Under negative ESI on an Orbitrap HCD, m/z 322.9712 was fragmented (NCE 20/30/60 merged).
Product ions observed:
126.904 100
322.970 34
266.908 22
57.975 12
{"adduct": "[M-H]-", "formula": "C9H13IN2OS", "rdbe": "4", "smiles": "CCCCSc1nc(=O)c(I)c(C)[nH]1", "name": "2-(butylsulfanyl)-5-iodo-6-methyl-4-pyrimidinol"}
